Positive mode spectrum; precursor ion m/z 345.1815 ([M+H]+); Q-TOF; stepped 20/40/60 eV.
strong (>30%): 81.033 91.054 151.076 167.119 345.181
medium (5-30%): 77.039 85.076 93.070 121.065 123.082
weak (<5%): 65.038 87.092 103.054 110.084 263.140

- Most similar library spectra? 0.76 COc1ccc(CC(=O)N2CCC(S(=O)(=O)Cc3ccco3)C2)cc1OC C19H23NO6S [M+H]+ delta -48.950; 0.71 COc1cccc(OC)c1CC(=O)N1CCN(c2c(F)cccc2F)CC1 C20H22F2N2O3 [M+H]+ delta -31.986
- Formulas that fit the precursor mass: C19H24N2O4 (+1.8 ppm), C15H31F2O2PS (-2.4 ppm), C9H22F2N8O4 (+3.0 ppm), C19H25ClN4 (-7.4 ppm); 52 CHNOPSFCl formulas within 10 ppm
- Empirical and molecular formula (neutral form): C19H24N2O4
- Give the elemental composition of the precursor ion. C19H25N2O4+
- Degrees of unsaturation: 9
- Can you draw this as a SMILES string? COc1cccc(OC)c1CC(=O)N1CCN(Cc2ccco2)CC1
